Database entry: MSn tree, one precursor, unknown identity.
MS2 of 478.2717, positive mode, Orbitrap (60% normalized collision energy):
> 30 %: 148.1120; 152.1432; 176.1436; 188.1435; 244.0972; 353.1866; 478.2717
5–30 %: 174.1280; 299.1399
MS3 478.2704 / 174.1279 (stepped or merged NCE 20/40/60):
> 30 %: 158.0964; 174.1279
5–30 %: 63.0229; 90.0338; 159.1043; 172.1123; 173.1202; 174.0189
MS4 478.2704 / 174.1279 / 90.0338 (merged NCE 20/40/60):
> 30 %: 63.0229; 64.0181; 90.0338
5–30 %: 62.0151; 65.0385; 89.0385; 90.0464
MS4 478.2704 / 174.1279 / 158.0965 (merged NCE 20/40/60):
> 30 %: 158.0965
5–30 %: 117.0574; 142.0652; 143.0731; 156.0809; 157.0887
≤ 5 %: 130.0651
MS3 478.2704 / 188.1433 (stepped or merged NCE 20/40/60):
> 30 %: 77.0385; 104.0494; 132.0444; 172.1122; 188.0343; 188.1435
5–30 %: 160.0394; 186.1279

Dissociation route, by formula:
C28H36N3O4+, minus C16H20N2O4 gives C12H16N+, minus C6H12 gives C6H4N+
C28H36N3O4+, minus C16H20N2O4 gives C12H16N+, minus CH4 gives C11H12N+
C28H36N3O4+, minus C15H18N2O4 gives C13H18N+
- What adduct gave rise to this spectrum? [M+H]+
- Identify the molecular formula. C28H35N3O4
- Which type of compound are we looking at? 1-benzopyrans
- Connectivity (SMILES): CC1CCN2CC34CC5(C(=O)Nc6c5ccc5c6C(=O)CC(C)(C)O5)C(C)(C)C3CC12C(=O)N4C
